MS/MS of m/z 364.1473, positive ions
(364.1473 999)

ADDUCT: [M+H]+
CANDIDATE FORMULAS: C11H25ClF2N5O2P (-0.6 ppm), C21H21N3OS (-1.4 ppm), C11H27FN3O5PS (+2.0 ppm), C15H24Cl2FN5 (+2.0 ppm), C15H26ClF4NS (-2.9 ppm); 39 CHNOPSFCl formulas within 5 ppm
FORMULA: C21H21N3OS
INSTRUMENT: Orbitrap ID-X
COLLISION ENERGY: NCE 20
